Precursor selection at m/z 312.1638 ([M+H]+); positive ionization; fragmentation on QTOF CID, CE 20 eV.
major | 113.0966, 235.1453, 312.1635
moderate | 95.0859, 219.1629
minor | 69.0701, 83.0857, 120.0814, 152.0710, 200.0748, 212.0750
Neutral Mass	311.1555
Formula	C16H25NO3S
Fragments	219.1629 C14H21NO+; 200.0748 C9H14NO2S+; 113.0966 C7H13O+; 95.0859 C7H11+
Smiles	CCS(=O)(=O)c1ccc(N(C)CCC2CCOCC2)cc1
